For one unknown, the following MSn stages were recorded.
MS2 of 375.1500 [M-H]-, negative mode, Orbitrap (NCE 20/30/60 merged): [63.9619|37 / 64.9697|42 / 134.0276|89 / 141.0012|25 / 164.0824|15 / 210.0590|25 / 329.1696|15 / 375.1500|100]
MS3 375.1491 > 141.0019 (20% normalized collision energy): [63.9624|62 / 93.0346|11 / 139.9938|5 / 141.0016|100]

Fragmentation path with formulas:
C18H23N4O3S- -(C12H18N4O)-> C6H5O2S-
{"formula": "C18H24N4O3S", "smiles": "Cn1cc(CCCNC(=O)c2cccc(S(=O)(=O)N3CCCC3)c2)cn1"}
